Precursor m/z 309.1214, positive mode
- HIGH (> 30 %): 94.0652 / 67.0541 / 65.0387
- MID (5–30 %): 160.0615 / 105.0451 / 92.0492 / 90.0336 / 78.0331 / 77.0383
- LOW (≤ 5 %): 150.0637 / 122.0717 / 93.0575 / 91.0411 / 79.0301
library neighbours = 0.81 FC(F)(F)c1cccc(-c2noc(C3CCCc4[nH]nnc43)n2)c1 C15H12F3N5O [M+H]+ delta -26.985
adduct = [M+H]+
formula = C14H12N8O
rdbe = 13
name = 5-[5-(4,5,6,7-tetrahydro-1H-1,2,3-benzotriazol-4-yl)-1,2,4-oxadiazol-3-yl]-1H-1,2,3-benzotriazole
smiles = n1nc2c([nH]1)CCCC2c1nc(-c2ccc3[nH]nnc3c2)no1
instrument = Bruker timsTOF Pro 2
collision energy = 60 eV
ccs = 179.2
